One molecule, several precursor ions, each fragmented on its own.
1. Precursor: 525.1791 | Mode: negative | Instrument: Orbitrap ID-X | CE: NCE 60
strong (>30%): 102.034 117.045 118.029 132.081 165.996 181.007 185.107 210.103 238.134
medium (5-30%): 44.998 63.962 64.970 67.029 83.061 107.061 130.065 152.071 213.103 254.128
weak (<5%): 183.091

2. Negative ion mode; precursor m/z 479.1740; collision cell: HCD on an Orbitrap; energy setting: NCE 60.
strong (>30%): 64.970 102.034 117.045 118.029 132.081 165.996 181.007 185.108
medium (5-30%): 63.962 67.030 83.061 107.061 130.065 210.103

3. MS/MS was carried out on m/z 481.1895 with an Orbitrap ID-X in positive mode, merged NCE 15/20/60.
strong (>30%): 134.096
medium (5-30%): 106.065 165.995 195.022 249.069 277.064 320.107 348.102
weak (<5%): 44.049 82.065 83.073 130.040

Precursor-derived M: 480.1809 from 525.1791 as [M+HCOO]-; 480.1813 from 479.1740 as [M-H]-; 480.1822 from 481.1895 as [M+H]+.
Q: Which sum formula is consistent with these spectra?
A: C25H28N4O4S
Q: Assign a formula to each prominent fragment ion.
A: from the [M-H]- precursor, 165.996 C7H4NO2S-, 132.081 C9H10N-, 118.029 C7H4NO-, 117.045 C7H5N2-, 102.034 C7H4N-
Q: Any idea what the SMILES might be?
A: CC(NC(=O)C1CCN(S(=O)(=O)c2ccc(C#N)cc2)CC1)C(=O)N1CCCc2ccccc21
Q: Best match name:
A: 1-(4-CYANOBENZENESULFONYL)-N-[1-OXO-1-(1,2,3,4-TETRAHYDROQUINOLIN-1-YL)PROPAN-2-YL]PIPERIDINE-4-CARBOXAMIDE
